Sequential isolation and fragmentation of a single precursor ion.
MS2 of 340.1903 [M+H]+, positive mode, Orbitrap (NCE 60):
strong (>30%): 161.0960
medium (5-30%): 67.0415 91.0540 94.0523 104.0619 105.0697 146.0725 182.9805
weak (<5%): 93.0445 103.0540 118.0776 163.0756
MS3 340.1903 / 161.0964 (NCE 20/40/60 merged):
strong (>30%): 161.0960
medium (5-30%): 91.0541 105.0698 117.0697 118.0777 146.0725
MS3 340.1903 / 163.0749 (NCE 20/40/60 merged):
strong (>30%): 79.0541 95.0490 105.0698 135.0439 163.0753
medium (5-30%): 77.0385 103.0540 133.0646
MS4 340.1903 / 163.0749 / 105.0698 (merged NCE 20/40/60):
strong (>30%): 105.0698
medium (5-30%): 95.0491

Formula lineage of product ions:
C21H26NO3+, minus C10H13NO2 gives C11H13O+
C21H26NO3+, minus C11H15NO gives C10H11O2+, minus C2H2O2 gives C8H9+
{"formula": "C21H25NO3", "smiles": "c1cc(C(=O)Nc2cc3c(cc2CCC)OCO3)ccc1C(C)(C)C", "name": "4-tert-butyl-N-(6-propyl-1,3-benzodioxol-5-yl)benzamide"}
